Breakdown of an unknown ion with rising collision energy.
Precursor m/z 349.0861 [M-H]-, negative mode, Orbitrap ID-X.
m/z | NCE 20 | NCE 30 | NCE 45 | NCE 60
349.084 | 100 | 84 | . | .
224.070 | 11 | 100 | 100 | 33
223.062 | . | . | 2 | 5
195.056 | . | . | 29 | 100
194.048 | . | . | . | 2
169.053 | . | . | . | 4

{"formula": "C19H15ClN4O", "smiles": "Nc1n[nH]c2cc(-c3ccc(=O)n(Cc4cccc(Cl)c4)c3)ccc12"}
